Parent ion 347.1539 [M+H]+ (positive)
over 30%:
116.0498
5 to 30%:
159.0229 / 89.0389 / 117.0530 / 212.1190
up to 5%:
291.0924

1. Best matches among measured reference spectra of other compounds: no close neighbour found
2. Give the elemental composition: C17H22N4O2S
3. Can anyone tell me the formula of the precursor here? C17H23N4O2S+
4. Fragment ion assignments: 212.1190 C13H14N3+, 116.0498 C8H6N+, 89.0389 C7H5+
5. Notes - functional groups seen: nitrile, sulfonamide, benzene ring, pyrazole
6. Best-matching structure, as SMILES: Cc1nn(Cc2cccc(C#N)c2)c(C)c1S(=O)(=O)NC(C)(C)C
7. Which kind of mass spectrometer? Bruker timsTOF Pro 2
8. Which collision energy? 40 eV
9. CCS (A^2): 186.2
